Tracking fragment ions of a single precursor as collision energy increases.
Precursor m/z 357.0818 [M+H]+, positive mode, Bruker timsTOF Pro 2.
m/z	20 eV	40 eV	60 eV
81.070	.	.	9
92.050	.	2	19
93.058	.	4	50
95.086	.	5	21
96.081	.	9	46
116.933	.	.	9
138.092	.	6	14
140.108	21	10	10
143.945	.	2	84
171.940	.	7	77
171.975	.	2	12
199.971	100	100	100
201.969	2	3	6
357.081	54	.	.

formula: C15H21BrN2O3
smiles: O=C(c1cc(Br)cn1CC)N1CCCC(CCC(=O)O)C1
